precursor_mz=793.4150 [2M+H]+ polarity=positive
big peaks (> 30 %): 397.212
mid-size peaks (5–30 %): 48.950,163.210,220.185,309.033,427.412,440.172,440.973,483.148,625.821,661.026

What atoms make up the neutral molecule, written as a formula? C21H27F3N2O2
Key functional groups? urea; benzene ring; pyrrolidine; trifluoromethyl
Best-matching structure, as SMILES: O=C(NCC1(c2cccc(C(F)(F)F)c2)CCOCC1)N1CCC2(CCC2)C1
Which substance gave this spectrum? N-({4-[3-(trifluoromethyl)phenyl]oxan-4-yl}methyl)-6-azaspiro[3.4]octane-6-carboxamide
Instrument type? Bruker timsTOF Pro 2
Which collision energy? 20/40/60 eV combined
